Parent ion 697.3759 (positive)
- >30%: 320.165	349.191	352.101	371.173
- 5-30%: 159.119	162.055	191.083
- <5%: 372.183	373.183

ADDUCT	[2M+H]+
NEUTRAL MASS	348.1838
FORMULA	C22H24N2O2
SMILES	CC1(CNC(=O)C2CNC(=O)c3ccccc32)CCCc2ccccc21
NAME	N-[(1-methyl-1,2,3,4-tetrahydronaphthalen-1-yl)methyl]-1-oxo-1,2,3,4-tetrahydroisoquinoline-4-carboxamide
INSTRUMENT	Bruker timsTOF Pro 2
COLLISION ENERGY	40 eV
CCS	260.0
